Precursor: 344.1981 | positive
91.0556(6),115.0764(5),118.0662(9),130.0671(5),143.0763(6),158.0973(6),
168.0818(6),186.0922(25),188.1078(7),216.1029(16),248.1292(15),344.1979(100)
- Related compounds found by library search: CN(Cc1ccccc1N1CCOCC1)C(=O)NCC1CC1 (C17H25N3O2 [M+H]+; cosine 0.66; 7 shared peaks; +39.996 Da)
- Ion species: [M+H]+
- Formulas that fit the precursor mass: C12H25N9OS (+1.6 ppm), C19H25N3O3 (+3.6 ppm), C14H31FNO5P (-4.6 ppm), C14H26ClN7O (+6.1 ppm); 39 CHNOPSFCl formulas within 10 ppm
- What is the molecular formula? C19H25N3O3
- Marker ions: 91.0556 = benzyl/tropylium
- Groups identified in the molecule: amide; methoxy; benzene ring; pyrazole
- Structure, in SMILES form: COC1(C(=O)Nc2cccc(Cn3nc(C)cc3C)c2)CCOCC1
- Which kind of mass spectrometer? Bruker timsTOF Pro 2
- CE: 20/40/60 eV combined
- CCS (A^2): 183.9
